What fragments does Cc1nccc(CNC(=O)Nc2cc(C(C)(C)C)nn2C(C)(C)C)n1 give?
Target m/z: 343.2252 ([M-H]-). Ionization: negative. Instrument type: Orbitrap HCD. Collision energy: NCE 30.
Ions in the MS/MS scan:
122.072 <7>
138.103 <100>
148.051 <40>
194.165 <56>
